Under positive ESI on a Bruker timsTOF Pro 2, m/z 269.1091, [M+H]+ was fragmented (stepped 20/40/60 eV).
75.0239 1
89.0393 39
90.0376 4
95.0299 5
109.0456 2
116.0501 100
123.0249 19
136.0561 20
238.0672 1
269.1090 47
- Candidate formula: C16H13FN2O
- Major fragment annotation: 136.0561 C8H7FN+, 123.0249 C7H4FO+, 95.0299 C6H4F+
- SMILES: CN(Cc1cccc(C#N)c1)C(=O)c1ccccc1F
